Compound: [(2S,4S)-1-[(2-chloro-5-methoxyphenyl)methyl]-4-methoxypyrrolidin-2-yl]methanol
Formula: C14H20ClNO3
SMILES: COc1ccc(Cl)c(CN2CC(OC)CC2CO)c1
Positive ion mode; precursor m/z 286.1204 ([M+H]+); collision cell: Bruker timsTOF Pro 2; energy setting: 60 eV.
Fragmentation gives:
mid-size peaks: 77.039 90.046 105.034 | big peaks: 89.039 91.054 99.000 112.008 125.016 155.026
